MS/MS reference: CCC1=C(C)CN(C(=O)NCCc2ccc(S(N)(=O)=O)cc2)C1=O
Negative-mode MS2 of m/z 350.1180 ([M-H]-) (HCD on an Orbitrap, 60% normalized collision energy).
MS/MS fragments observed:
m/z (Th): 41.9980 79.9806 109.0526 118.0656 124.0760 133.0450 149.0400 169.0194 177.0348 182.0274 225.0329
Abundance: 48 7 5 3 14 9 29 9 55 5 100
ion: [CNO-] [H2NO2S-] [C6H7NO-] [C8H8N-] [C7H10NO-] - - [C7H7NO2S-] - [C8H8NO2S-] [C9H9N2O3S-]
